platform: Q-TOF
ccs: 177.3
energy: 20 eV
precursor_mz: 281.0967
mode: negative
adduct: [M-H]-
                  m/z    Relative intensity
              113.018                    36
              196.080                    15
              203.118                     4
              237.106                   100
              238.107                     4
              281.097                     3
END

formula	C13H18N2O3S
precursor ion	C13H17N2O3S-
smiles	CC1CCCC(C(=O)NCc2nc(C(=O)O)cs2)C1
